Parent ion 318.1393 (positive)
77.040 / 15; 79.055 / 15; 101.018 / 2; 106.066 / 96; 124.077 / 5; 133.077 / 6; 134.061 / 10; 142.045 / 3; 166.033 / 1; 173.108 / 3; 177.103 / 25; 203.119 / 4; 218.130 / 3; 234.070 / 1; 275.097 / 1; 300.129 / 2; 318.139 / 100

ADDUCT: [M+H]+
NEUTRAL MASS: 317.1310
CANDIDATE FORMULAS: C13H24N3O2PS (-2.1 ppm), C15H19N5OS (+3.1 ppm), C9H21F2N5O3S (-4.1 ppm), C19H21ClFN (-8.3 ppm); 39 CHNOPSFCl formulas within 10 ppm
FORMULA: C15H19N5OS
FRAGMENTS: 218.130 C12H16N3O+, 203.119 C12H15N2O+, 177.103 C10H13N2O+, 173.108 C11H13N2+, 134.061 C8H8NO+, 133.077 C8H9N2+, 106.066 C7H8N+, 77.040 C6H5+
GROUPS: amide, pyridine, piperazine
SMILES: CCc1ccnc(C(=O)N2CCN(c3nc(C)ns3)CC2)c1
INSTRUMENT: Bruker timsTOF Pro 2
COLLISION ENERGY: stepped 20/40/60 eV
CCS: 169.8
